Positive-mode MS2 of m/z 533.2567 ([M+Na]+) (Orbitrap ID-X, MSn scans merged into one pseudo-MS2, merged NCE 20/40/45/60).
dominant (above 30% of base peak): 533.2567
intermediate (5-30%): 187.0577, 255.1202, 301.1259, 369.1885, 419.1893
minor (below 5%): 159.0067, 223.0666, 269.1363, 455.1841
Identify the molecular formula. C23H42O12
Interpreted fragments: 419.1893 C17H32NaO10+; 369.1885 C17H30NaO7+; 301.1259 C12H22NaO7+; 255.1202 C11H20NaO5+; 187.0577 C6H12NaO5+
Calculate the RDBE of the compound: 3
Ontology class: Organic acids and derivatives > Peptidomimetics > Depsipeptides
Suggested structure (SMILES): OC(C(O)COC(=O)C(OC(=O)C(OC(=O)C(O)C(C)CC)C(C)C)C(C)CC)C(O)C(O)CO
